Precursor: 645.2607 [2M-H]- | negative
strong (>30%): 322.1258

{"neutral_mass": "323.1333", "formula": "C17H19F2NO3", "fragments": "322.1258 C17H18F2NO3-", "instrument": "Bruker timsTOF Pro 2", "collision_energy": "40 eV", "ccs": "257.6"}
